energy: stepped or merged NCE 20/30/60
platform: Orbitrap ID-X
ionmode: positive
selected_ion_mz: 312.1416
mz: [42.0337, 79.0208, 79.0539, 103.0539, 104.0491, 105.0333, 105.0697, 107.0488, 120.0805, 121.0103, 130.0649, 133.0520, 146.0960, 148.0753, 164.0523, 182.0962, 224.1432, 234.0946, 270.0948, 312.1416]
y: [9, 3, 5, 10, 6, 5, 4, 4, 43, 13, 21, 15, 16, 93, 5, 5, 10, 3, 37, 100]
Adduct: [M+H]+
Neutral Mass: 311.1344
Formula: C19H21NOS
Rdbe: 10
Smiles: CC1SC(c2ccccc2)N(c2ccc(C(C)C)cc2)C1=O
Name: 3-(4-isopropylphenyl)-5-methyl-2-phenyl-1,3-thiazolidin-4-one
